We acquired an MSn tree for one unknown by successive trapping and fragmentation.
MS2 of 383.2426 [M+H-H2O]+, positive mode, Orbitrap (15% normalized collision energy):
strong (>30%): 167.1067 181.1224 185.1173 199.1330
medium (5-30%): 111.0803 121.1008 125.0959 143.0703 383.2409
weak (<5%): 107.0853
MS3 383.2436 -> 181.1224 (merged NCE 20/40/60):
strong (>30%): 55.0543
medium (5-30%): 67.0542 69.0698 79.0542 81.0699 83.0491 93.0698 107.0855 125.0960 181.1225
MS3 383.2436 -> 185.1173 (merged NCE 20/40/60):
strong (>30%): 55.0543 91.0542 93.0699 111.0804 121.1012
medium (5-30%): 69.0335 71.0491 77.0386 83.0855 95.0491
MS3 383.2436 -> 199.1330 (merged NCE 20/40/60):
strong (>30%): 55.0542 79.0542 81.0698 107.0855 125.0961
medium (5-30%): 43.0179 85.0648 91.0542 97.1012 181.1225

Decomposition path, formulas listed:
C21H35O6+ -(C10H18O4)-> C11H17O2+
C21H35O6+ -(C11H18O3)-> C10H17O3+
C21H35O6+ -(C10H16O3)-> C11H19O3+
Q: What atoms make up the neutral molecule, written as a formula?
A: C21H36O7
Q: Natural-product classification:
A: Polyketides; Polyethers; Macrotetrolides
Q: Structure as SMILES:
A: C1CC(CC(C)OC(=O)C(C)C2CCC(CC(O)CC)O2)OC1C(C)C(=O)O
Q: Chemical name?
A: Bonactin
Q: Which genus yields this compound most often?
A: Streptomyces
